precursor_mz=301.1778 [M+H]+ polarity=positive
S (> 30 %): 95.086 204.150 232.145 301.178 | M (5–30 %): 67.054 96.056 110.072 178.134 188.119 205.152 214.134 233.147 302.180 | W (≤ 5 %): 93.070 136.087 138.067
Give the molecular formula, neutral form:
C15H20N6O
Substructure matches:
amide; pyrazole
Molecular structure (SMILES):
CC(C(=O)Nc1cc(C2CC3CCC2C3)[nH]n1)n1cncn1
Which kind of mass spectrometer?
Bruker timsTOF Pro 2
Energy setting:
20/40/60 eV combined
Collision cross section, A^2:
178.7
